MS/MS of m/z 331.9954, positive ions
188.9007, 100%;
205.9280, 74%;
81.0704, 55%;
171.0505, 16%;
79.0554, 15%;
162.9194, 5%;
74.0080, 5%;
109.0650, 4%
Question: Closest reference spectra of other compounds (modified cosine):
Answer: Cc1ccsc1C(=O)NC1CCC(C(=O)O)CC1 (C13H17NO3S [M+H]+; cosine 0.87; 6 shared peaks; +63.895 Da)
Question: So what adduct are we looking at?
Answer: [M+H]+
Question: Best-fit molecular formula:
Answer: C12H14BrNO3S
Question: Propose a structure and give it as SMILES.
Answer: O=C(NC1CCC(C(=O)O)CC1)c1sccc1Br
Question: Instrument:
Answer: Bruker timsTOF Pro 2
Question: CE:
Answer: 40 eV
Question: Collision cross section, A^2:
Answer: 165.9
